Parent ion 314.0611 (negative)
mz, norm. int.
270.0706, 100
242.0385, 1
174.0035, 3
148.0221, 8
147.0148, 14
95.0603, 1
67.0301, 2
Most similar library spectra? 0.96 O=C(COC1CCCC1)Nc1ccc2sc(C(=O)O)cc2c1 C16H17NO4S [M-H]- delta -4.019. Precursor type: [M-H]-. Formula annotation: C15H13N3O3S. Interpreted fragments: 270.0706 C14H12N3OS-; 148.0221 C8H6NS-; 147.0148 C8H5NS-. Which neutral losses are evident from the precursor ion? CO2 (carbon dioxide) to 270.0706. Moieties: carboxylic acid; amide; benzene ring; thiophene; pyrazole. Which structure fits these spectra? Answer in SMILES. CCn1cc(C(=O)Nc2ccc3sc(C(=O)O)cc3c2)cn1. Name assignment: 5-(1-ethyl-1H-pyrazole-4-amido)-1-benzothiophene-2-carboxylic acid. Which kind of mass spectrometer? Bruker timsTOF Pro 2. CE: 20/40/60 eV combined. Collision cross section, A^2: 256.8.
